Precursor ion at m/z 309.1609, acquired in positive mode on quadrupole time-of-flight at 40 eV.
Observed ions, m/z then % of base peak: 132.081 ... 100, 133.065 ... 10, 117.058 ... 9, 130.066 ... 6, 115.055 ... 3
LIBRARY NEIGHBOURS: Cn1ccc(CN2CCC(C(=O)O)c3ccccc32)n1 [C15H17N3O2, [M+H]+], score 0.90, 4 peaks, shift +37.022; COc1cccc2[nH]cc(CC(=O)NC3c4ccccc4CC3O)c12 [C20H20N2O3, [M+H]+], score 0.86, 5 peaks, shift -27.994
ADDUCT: [M+H]+
FORMULA: C19H20N2O2
SMILES: O=C(NC1CCc2ncccc2C1)C1CCc2cccc(O)c21
